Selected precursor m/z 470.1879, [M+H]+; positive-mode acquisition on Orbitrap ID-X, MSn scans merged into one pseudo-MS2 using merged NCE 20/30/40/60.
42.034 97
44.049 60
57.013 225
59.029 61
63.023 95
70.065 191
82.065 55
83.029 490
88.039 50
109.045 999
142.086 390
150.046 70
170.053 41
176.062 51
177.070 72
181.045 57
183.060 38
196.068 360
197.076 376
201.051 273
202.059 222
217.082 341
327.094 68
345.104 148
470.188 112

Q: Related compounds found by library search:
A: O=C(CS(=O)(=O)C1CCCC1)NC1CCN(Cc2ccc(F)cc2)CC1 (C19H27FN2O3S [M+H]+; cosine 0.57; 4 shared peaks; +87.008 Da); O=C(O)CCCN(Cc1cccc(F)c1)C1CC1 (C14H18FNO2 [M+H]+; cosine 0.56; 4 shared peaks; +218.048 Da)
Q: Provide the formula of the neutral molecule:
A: C25H25F2N3O4
Q: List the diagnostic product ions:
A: 109.045 = fluorobenzyl
Q: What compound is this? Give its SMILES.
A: N1(C(=O)c2cn(Cc3cccc(F)c3)nc2OCc2cccc(F)c2)CCC(C(=O)OC)CC1
